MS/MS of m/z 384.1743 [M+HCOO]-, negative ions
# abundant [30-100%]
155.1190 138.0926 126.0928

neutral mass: 339.1758
candidate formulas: C18H27FNO2P (-0.7 ppm), C17H23F2N3O2 (+0.8 ppm), C16H31Cl2NO2 (+8.6 ppm); 32 CHNOPSFCl formulas within 10 ppm
formula: C17H23F2N3O2
rdbe: 7
groups: amide; urea; benzene ring; aryl fluoride
smiles: O=C(CCNC(=O)NCCc1cc(F)cc(F)c1)NC1CCCC1
instrument: Bruker timsTOF Pro 2
collision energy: 40 eV
ccs: 192.0
